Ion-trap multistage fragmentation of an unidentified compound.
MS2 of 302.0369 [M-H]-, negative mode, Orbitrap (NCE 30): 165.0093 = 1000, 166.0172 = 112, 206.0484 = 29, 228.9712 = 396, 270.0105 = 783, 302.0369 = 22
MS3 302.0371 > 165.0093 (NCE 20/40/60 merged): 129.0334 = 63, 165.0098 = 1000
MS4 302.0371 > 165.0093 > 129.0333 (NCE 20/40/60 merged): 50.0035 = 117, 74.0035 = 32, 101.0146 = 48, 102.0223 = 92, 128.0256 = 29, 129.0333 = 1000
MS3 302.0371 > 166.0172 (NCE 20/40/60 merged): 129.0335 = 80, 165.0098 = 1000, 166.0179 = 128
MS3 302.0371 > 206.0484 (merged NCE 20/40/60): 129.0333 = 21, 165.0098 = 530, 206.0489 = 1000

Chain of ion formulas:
C11H13ClN3O3S- -(C4H8O3S)-> C7H5ClN3-
{"formula": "C11H14ClN3O3S", "smiles": "COC(C)CS(=O)(=O)Nc1cc(Cl)cc2cn[nH]c12", "name": "N-(5-chloro-1H-indazol-7-yl)-2-methoxypropane-1-sulfonamide"}
